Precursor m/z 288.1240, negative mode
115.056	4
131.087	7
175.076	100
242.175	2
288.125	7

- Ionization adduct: [M-H]-
- Exact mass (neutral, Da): 289.1314
- What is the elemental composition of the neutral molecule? C16H19NO4
- Write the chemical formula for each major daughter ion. 131.087 C10H11-, 115.056 C9H7-
- Inferred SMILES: Cc1ccccc1C1CC1C(=O)N1CCOCC1C(=O)O
- Chemical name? 4-[2-(2-methylphenyl)cyclopropanecarbonyl]morpholine-3-carboxylic acid
- MS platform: Bruker timsTOF Pro 2
- Which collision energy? 20/40/60 eV combined
- CCS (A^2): 180.9
